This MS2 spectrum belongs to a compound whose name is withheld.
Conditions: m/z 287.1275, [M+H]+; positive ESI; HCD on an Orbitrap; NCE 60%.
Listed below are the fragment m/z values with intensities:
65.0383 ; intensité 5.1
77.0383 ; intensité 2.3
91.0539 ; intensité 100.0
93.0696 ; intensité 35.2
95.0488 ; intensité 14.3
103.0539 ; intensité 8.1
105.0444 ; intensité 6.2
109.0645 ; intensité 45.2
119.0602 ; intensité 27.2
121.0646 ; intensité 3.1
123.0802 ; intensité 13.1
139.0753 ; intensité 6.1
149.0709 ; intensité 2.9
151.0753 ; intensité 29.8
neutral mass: 286.1205
fragments: 151.0753 C9H11O2+, 109.0645 C7H9O+, 95.0488 C6H7O+, 93.0696 C7H9+, 91.0539 C7H7+
formula: C17H18O4
rdbe: 9
smiles: C(Cc1c(OC)cccc1OC)C(=O)c1ccc(O)cc1
name: Cochinchinenin A
